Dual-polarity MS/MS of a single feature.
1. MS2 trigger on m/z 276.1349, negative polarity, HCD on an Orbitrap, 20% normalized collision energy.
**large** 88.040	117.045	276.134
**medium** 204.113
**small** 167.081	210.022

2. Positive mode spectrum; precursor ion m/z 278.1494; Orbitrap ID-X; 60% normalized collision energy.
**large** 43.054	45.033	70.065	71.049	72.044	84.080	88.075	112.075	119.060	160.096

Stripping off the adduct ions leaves 277.1422 from 276.1349 as [M-H]-; 277.1421 from 278.1494 as [M+H]+.
FORMULA: C14H19N3O3
FRAGMENTS: from the [M-H]- precursor, 204.113 C11H14N3O-; 117.045 C7H5N2-; 88.040 C3H6NO2-
SMILES: CC(O)C(=O)NC(C)(CO)Cn1cnc2ccccc21
